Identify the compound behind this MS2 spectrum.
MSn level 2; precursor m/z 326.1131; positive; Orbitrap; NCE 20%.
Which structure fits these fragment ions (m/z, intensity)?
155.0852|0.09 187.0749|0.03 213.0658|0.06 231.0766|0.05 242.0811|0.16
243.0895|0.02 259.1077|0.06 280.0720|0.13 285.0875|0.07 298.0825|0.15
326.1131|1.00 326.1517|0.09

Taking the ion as [M+H]+, the neutral mass is 326.1131 - 1.0073 = 325.1058 Da.
The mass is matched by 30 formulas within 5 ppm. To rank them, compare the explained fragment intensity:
C9H19N5O6S +0.7 ppm, 100%
C17H15N3O4 -1.3 ppm, 100%
C10H15N9O2S -3.4 ppm, 100%
C10H21ClN5O3P -3.8 ppm, 100%
Rather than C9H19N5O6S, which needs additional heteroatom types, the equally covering C17H15N3O4 is selected (-1.3 ppm, RDBE 12).
Given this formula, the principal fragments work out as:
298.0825 C15H12N3O4+, loss of ethylene (C2H4)
285.0875 C15H13N2O4+, loss of C2H3N
280.0720 C15H10N3O3+, loss of ethanol (C2H6O)
259.1077 C14H15N2O3+, loss of C3HNO
242.0811 C14H12NO3+, loss of C3H4N2O
Annotated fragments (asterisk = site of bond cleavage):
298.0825 *OC(=O)c1ccc(-c2ccc(C=NNC(=O)CC#N)o2)cc1
285.0875 *C(=O)NN=Cc1ccc(-c2ccc(C(=O)OCC)cc2)o1
280.0720 *C(=O)c1ccc(-c2ccc(C=NNC(=O)CC#N)o2)cc1
259.1077 *NN=Cc1ccc(-c2ccc(C(=O)OCC)cc2)o1
The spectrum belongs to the C17H15N3O4 compound CCOC(=O)c1ccc(-c2ccc(C=NNC(=O)CC#N)o2)cc1.
